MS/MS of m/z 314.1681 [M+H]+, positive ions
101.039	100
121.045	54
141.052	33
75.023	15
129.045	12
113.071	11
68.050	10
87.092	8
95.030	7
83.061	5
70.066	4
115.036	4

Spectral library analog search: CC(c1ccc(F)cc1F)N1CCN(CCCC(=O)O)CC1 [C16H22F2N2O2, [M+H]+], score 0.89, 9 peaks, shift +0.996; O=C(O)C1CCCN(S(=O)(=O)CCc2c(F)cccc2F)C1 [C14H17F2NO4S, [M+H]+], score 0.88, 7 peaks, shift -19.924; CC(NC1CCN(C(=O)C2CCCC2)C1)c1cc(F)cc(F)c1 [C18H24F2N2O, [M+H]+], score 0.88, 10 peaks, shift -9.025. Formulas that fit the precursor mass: C15H21F2N3O2 (+2.0 ppm), C13H26F2NO3P (-3.2 ppm), C11H28N3O3PS (+6.1 ppm), C10H19F4N7 (-9.5 ppm); 26 CHNOPSFCl formulas within 10 ppm. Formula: C15H21F2N3O2. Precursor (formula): C15H22F2N3O2+. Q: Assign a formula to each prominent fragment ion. 141.052 C8H7F2+, 121.045 C8H6F+, 113.071 C5H9N2O+, 101.039 C8H5+, 75.023 C6H3+. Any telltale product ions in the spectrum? 70.066 = pyrrolinium (proline/pyrrolidine immonium). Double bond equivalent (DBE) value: 6. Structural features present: alcohol; tertiary amine; urea; benzene ring; pyrrolidine; aryl fluoride. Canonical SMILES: CC(NC(=O)N1CC(O)C(N(C)C)C1)c1ccc(F)cc1F. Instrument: Bruker timsTOF Pro 2. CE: 60 eV. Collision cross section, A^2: 170.4.
